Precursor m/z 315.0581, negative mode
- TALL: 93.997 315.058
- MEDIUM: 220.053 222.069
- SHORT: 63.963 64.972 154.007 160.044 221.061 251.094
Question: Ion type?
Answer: [M-H]-
Question: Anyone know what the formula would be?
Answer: C13H17ClN2O3S
Question: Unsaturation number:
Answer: 6
Question: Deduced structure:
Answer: CNS(=O)(=O)CC1CCCN1C(=O)c1cccc(Cl)c1
Question: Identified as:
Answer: 1-[1-(3-chlorobenzoyl)pyrrolidin-2-yl]-N-methylmethanesulfonamide
Question: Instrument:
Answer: Bruker timsTOF Pro 2
Question: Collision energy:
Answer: 20 eV
Question: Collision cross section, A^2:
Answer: 170.5
